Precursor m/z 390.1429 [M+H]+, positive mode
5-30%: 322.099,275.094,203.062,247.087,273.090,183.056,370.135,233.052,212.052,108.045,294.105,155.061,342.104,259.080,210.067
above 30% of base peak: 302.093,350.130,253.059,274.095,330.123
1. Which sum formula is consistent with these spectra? C20H18F3N3O2
2. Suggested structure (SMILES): c1(OCC)ccc(NC(=O)c2cnn(-c3ccccc3C)c2C(F)(F)F)cc1
3. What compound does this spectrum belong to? N-(4-ethoxyphenyl)-1-(2-methylphenyl)-5-(trifluoromethyl)-1H-pyrazole-4-carboxamide
4. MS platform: Bruker timsTOF Pro 2
5. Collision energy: 40 eV
6. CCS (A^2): 191.6
